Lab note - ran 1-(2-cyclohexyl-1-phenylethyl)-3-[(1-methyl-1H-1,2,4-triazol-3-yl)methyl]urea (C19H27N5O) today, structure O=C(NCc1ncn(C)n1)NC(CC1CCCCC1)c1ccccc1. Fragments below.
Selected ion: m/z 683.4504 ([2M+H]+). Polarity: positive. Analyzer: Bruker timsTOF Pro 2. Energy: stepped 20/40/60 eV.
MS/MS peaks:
91.054,78[C7H7+] 96.056,151[C4H6N3+] 105.070,41[C8H9+] 113.083,999[C4H9N4+] 139.063,25[C5H7N4O+] 156.088,182[C5H10N5O+] 187.149,33[C14H19+] 342.230,789[C19H28N5O+]
Ion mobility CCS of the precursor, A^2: 272.5
